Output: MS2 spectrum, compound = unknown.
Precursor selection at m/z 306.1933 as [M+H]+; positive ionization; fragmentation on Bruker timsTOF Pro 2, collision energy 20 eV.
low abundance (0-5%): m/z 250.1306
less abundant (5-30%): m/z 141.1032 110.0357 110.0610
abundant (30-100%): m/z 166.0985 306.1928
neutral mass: 305.1852
precursor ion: C15H24N5O2+
fragments: 250.1306 C11H16N5O2+; 166.0985 C8H12N3O+; 141.1032 C7H13N2O+; 110.0610 C6H8NO+; 110.0357 C4H4N3O+
neutral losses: C4H8 (butene) to 250.1306
formula: C15H23N5O2
rdbe: 7
groups: urea, pyrazole
name: 1-[(3,5-dimethyl-1,2-oxazol-4-yl)methyl]-1-methyl-3-[1-(2-methylpropyl)-1H-pyrazol-4-yl]urea
smiles: Cc1noc(C)c1CN(C)C(=O)Nc1cnn(CC(C)C)c1
